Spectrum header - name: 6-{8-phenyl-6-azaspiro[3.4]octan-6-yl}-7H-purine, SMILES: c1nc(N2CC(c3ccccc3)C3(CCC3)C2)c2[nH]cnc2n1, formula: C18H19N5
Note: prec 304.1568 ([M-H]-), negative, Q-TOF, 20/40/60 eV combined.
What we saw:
117.0197 <43>
132.0309 <53>
133.0395 <178>
184.0630 <32>
260.0945 <29>
274.1106 <133>
276.1269 <305>
304.1576 <999>
CCS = 272.7
